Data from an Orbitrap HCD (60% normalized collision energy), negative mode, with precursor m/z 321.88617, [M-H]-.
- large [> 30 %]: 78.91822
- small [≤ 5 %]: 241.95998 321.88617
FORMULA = C12H7Br2N
FRAGMENTS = 241.95998 C12H5BrN-; 78.91822 Br-
CLASS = Benzenoids > Benzene and substituted derivatives
NP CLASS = Alkaloids > Tryptophan alkaloids > Carboline alkaloids
SMILES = Brc1ccc2c(c1)[nH]c1cc(Br)ccc12
NAME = 2,7-dibromo-9H-carbazole
REPORTED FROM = Kyrtuthrix maculans
